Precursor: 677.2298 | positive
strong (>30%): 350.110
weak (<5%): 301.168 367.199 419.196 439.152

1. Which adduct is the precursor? [2M+Na]+
2. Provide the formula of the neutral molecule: C15H16F3N3O2
3. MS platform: Bruker timsTOF Pro 2
4. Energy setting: 20/40/60 eV combined
5. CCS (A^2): 253.5
